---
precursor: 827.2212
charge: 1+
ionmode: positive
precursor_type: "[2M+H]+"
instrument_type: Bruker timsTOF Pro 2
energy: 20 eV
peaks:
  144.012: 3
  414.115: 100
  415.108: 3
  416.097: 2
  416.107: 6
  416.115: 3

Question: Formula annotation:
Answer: C17H23N3O5S2
Question: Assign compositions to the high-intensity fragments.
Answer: 144.012 C5H6NO2S+
Question: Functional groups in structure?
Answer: amide; lactam; sulfonamide; thioether; benzene ring; morpholine
Question: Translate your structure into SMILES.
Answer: CC1CN(S(=O)(=O)c2ccc(NC(=O)CN3CSCC3=O)cc2)CC(C)O1
